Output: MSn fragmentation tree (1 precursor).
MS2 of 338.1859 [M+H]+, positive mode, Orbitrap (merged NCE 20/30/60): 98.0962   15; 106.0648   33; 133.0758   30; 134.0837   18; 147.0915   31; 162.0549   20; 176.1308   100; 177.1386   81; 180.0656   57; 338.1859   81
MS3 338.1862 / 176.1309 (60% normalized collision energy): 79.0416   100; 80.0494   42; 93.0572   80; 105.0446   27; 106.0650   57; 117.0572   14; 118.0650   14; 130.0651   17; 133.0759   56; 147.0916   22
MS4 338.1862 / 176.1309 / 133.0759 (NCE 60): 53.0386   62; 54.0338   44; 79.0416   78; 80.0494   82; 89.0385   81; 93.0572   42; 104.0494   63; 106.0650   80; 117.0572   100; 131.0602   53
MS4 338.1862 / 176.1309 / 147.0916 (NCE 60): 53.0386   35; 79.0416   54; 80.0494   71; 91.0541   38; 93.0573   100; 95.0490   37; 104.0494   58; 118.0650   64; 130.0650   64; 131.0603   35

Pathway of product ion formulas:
C20H24N3O2+, minus C9H8NO2 gives C11H16N2+, minus C3H7 gives C8H9N2+
C20H24N3O2+, minus C9H8NO2 gives C11H16N2+, minus C2H5 gives C9H11N2+
Formula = C20H23N3O2
Smiles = O=C(c1ccc(C2CC2)[nH]c1=O)N1CCCCCC1c1ccncc1
